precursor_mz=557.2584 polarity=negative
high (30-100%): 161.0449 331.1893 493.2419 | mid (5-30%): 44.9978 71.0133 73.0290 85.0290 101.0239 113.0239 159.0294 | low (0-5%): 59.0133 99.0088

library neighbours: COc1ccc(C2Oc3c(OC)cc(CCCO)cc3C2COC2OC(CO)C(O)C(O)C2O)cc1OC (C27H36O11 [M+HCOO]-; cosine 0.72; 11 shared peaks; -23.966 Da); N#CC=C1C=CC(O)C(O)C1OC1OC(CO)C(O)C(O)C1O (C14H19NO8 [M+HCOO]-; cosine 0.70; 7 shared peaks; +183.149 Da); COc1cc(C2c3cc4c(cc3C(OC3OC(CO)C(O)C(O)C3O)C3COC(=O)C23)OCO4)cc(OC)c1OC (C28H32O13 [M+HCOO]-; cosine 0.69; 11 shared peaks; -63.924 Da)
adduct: [M+HCOO]-
formula: C26H40O10
fragments: 493.2419 C26H37O9-; 331.1893 C20H27O4-; 161.0449 C6H9O5-; 101.0239 C4H5O3-; 71.0133 C3H3O2-
diagnostic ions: 113.0239 = hexuronic-acid or hexose ring fragment, 59.0133 = acetate or sugar cross-ring ion
groups: lactone, alcohol, glycoside
smiles: C=C1CCC2C(C)(CO)C(OC3OC(CO)C(O)C(O)C3O)CCC2(C)C1CC=C1C(=O)OCC1O
name: 3-O-beta-D-Glucopyranosylandrographolide
instrument: Orbitrap ID-X
collision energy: NCE 30
